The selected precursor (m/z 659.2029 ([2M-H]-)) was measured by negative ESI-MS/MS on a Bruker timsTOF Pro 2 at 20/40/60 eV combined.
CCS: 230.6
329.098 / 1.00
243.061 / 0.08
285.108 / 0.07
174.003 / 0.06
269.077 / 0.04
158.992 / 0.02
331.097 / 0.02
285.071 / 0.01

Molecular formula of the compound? C14H19FN2O4S. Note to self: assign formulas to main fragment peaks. 285.108 C13H18FN2O2S-; 269.077 C12H14FN2O2S-; 243.061 C10H12FN2O2S-; 174.003 C6H5FNO2S-. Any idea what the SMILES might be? O=C(O)CCCN1CCN(S(=O)(=O)c2ccc(F)cc2)CC1.
